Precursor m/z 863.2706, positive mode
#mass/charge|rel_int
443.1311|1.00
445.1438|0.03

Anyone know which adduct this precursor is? [2M+Na]+
Empirical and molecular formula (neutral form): C20H19F3N4O3
Ring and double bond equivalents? 12
Instrument: Bruker timsTOF Pro 2
Which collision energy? 60 eV
Collision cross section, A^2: 288.9
